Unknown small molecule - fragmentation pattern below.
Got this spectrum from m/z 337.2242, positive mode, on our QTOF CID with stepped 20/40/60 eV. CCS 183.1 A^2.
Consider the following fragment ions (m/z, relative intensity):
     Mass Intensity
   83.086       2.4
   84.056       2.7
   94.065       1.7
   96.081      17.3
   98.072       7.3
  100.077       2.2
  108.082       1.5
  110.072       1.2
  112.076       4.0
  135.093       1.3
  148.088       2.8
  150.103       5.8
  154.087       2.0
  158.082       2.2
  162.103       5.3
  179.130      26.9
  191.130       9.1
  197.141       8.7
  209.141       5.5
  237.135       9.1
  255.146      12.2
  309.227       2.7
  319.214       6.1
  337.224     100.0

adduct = [M+H]+
formula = C17H28N4O3
smiles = N1(C(=O)COCC2CCCC2)CCCC(O)(Cc2nncn2C)C1
